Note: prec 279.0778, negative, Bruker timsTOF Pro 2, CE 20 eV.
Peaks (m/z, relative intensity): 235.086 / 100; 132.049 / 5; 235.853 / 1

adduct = [M-H]-
formula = C16H12N2O3
smiles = N#Cc1cccc(C(=O)Nc2cccc(CC(=O)O)c2)c1
